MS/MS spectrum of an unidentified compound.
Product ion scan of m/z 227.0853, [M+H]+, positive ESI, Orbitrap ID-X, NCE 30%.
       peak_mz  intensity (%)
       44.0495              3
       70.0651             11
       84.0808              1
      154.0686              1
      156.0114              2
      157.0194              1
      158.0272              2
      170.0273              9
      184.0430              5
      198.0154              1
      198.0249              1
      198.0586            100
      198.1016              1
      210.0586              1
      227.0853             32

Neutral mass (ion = [M+H]+): 227.0853 - 1.0073 = 226.0780 Da.
Mass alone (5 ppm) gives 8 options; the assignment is C10H14N2O2S, error +1.9 ppm, RDBE 5.
Peak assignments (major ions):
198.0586 C9H12NO2S+, loss of CH3N
184.0430 C8H10NO2S+, loss of C2H5N
170.0273 C7H8NO2S+, loss of C3H7N
70.0651 C4H8N+, loss of C6H7NO2S
Each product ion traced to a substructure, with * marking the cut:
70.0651 *CCCNC*
All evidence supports C10H14N2O2S with the connectivity Cc1nc(C2CCCNC2)sc1C(=O)O.
Record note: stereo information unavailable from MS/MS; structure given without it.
